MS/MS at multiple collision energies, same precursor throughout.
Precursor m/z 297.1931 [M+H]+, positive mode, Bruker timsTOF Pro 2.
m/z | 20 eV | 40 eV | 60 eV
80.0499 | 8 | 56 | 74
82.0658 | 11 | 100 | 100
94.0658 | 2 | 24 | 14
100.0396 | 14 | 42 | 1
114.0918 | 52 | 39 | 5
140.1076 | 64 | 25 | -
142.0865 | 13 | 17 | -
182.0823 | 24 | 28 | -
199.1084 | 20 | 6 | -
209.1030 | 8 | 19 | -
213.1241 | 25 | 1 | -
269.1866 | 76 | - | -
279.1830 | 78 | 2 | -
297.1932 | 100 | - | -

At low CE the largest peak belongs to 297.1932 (C14H25N4O3+); by high CE, 82.0658 (C5H8N+) is largest.
- Fragment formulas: 279.1830 C14H23N4O2+; 209.1030 C9H13N4O2+; 142.0865 C7H12NO2+; 114.0918 C6H12NO+; 100.0396 C4H6NO2+; 94.0658 C6H8N+; 82.0658 C5H8N+; 80.0499 C5H6N+
- Composition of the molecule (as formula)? C14H24N4O3
- Can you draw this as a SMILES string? COC1CC(CO)N(C(=O)c2cn(CCC(C)C)nn2)C1
